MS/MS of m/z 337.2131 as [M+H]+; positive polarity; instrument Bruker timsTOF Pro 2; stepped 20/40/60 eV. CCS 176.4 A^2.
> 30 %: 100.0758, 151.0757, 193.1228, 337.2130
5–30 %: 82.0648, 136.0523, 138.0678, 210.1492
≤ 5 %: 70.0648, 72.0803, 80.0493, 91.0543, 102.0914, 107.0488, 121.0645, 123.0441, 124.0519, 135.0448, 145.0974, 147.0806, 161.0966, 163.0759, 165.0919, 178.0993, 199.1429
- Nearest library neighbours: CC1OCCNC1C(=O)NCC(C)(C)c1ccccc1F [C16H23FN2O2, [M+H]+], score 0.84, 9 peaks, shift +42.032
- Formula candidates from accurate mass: C11H25F5N6 (-0.8 ppm), C17H33ClO4 (-2.7 ppm), C18H28N2O4 (+2.7 ppm); 25 CHNOPSFCl formulas within 10 ppm
- Molecular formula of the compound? C18H28N2O4
- Which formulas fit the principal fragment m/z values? 210.1492 C12H20NO2+, 193.1228 C12H17O2+, 151.0757 C9H11O2+, 138.0678 C8H10O2+, 136.0523 C8H8O2+, 100.0758 C5H10NO+, 82.0648 C5H8N+, 72.0803 C4H10N+
- Double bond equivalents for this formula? 6
- Assigned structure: C(C)(C)(CNC(=O)C1NCCOC1C)c1ccc(OC)c(OC)c1
